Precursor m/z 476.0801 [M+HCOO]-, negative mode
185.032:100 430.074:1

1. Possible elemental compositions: C17H11F6N5O2 (+0.5 ppm), C19H17F4NO4S (+1.1 ppm), C16H24ClF2NO4S2 (+3.6 ppm), C15H26ClNO7S2 (-4.7 ppm), C12H20F2N5O6PS (-4.9 ppm); 137 CHNOPSFCl formulas within 5 ppm
2. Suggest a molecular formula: C17H11F6N5O2
3. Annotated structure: O=C(NCc1ccc(OC(F)(F)F)cc1)c1nnn(-c2ccc(C(F)(F)F)cc2)n1
4. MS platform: Orbitrap ID-X
5. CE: NCE 15%
